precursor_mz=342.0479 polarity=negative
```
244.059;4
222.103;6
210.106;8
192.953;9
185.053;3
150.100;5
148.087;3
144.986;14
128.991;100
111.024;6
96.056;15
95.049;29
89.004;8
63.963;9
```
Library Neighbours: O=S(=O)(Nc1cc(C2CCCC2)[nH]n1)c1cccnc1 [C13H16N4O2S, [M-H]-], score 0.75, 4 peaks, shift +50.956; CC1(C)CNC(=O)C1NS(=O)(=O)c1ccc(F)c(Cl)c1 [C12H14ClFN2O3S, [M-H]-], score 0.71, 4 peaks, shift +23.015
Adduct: [M-H]-
Formula: C14H15ClFN3O2S
Groups: sulfone, benzene ring, aryl fluoride, aryl chloride
Smiles: O=S(=O)(Cc1nnc2n1CCCCC2)c1ccc(F)c(Cl)c1
Instrument: Bruker timsTOF Pro 2
Collision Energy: 60 eV
Ccs: 174.5
